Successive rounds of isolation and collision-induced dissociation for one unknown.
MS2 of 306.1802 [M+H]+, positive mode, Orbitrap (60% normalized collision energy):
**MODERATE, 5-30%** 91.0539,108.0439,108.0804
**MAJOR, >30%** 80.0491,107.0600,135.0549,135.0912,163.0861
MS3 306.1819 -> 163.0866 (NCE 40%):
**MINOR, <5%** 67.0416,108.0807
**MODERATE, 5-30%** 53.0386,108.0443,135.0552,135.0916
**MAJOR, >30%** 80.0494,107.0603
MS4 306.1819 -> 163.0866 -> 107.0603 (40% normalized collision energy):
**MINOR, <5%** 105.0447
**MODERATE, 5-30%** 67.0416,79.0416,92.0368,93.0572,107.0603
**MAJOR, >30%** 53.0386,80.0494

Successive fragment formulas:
C16H24N3O3+ -(C7H13NO2)-> C9H11N2O+ -(C3H4O)-> C6H7N2+
formula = C16H23N3O3
smiles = CCn1cc(C(=O)N2CCCCC2CC(=O)O)c(C2CC2)n1
